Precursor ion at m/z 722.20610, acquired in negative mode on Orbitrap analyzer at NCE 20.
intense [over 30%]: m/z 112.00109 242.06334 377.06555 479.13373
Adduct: [M-H]-
Neutral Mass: 723.2139
Formula: C34H36F3NO13
Fragments: 479.13373 C26H23O9-; 377.06555 C21H13O7-; 112.00109 C2HF3NO-
Class: Phenylpropanoids and polyketides > Anthracyclines
Groups: ester, amide, ketone, phenol, alcohol, methoxy, benzene ring
Name: Valrubicin
Smiles: CCCCC(=O)OCC(=O)C1(O)Cc2c(O)c3c(c(O)c2C(OC2CC(NC(=O)C(F)(F)F)C(O)C(C)O2)C1)C(=O)c1c(OC)cccc1C3=O
